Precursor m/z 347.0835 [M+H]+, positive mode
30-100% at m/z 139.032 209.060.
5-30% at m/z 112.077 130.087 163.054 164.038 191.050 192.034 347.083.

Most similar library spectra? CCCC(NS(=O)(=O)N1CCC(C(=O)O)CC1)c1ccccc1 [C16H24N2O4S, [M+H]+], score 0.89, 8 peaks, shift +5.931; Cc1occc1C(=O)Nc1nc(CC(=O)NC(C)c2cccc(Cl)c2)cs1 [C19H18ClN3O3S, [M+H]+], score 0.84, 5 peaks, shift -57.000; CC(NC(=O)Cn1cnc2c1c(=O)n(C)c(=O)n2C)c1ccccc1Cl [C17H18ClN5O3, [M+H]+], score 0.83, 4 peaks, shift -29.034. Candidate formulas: C14H19ClN2O4S (+2.4 ppm), C12H16ClFN6OS (-4.8 ppm), C20H11F5 (-5.4 ppm); 118 CHNOPSFCl formulas within 10 ppm. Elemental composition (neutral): C14H19ClN2O4S. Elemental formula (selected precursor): C14H20ClN2O4S+. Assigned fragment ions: 192.034 C6H10NO4S+; 164.038 C5H10NO3S+; 139.032 C8H8Cl+. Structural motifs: carboxylic acid, sulfonamide, benzene ring, piperidine, aryl chloride. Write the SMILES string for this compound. c1c(Cl)cccc1C(C)NS(=O)(=O)N1CCC(C(=O)O)CC1. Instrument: Bruker timsTOF Pro 2. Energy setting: 20 eV. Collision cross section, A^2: 169.3.
